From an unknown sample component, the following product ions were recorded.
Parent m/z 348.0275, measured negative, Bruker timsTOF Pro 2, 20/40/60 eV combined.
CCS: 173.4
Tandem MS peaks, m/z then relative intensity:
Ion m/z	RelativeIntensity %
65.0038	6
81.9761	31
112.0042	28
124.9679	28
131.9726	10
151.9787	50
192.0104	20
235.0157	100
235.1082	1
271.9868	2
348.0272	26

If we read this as [M-H]-, the neutral should be 348.0275 + 1.0073 = 349.0348 Da.
Elemental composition C12H10F3N3O4S (+1.0 ppm, RDBE 8), picked from 119 formulas within 10 ppm.
Assigned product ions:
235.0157 C8H6F3N2OS-, loss of C4H3NO3
151.9787 C4HF3NS-, loss of C8H8N2O4
131.9726 C4F2NS-, loss of C8H9FN2O4
112.0042 C4H2NO3-, loss of C8H7F3N2OS
81.9761 C3NS-, loss of C9H9F3N2O4
65.0038 C4HO-, loss of C8H8F3N3O3S
Match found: C12H10F3N3O4S / CCC(NC(=O)c1ccc([N+](=O)[O-])o1)c1nc(C(F)(F)F)cs1
